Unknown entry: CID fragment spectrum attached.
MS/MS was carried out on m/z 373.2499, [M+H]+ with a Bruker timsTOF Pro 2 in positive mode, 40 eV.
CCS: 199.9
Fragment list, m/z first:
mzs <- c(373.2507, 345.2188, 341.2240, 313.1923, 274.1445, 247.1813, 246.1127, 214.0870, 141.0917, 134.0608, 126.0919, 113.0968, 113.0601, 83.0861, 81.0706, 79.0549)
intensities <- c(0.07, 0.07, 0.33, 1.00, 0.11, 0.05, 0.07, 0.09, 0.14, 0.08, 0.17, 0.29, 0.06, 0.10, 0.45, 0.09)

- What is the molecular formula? C22H32N2O3
- SMILES: COCCC1(C(=O)Nc2ccc(C(=O)N3CCCC(C)C3)cc2C)CCC1
- Identity: 1-(2-methoxyethyl)-N-[2-methyl-4-(3-methylpiperidine-1-carbonyl)phenyl]cyclobutane-1-carboxamide
